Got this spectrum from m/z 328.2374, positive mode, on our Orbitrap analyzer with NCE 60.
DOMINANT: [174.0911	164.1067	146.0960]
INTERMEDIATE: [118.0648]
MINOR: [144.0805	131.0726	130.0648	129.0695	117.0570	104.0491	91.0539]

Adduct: [M+H]+
Formula: C20H29N3O
Smiles: O=C(c1cccc(N2CCCC2)c1)N1CCCC(C2CCNC2)C1
